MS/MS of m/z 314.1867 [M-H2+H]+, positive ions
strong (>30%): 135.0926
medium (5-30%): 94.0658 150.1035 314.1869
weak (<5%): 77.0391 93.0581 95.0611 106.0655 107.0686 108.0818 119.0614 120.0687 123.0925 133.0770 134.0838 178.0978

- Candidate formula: C18H25N3O2
- Which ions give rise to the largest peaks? 150.1035 C8H12N3+, 135.0926 C8H11N2+, 94.0658 C6H8N+
- Top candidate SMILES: CC1CCN(C(=O)CN2CC(C)C(=O)Nc3ccccc32)CC1
- What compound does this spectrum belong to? 3-methyl-5-[2-(4-methylpiperidin-1-yl)-2-oxoethyl]-2,3,4,5-tetrahydro-1H-1,5-benzodiazepin-2-one
- Which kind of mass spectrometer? Bruker timsTOF Pro 2
- Collision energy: 20/40/60 eV combined
- CCS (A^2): 177.8
